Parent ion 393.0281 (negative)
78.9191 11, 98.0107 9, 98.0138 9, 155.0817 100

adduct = [M+HCOO]-
formula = C13H15BrF2N2O2
precursor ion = C14H16BrF2N2O4-
fragments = 155.0817 C7H11N2O2-, 98.0107 C3H2N2O2-, 78.9191 Br-
smiles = CC(C)CN(CC(N)=O)C(=O)c1cc(F)c(F)cc1Br
instrument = Bruker timsTOF Pro 2
collision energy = 20 eV
ccs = 175.1
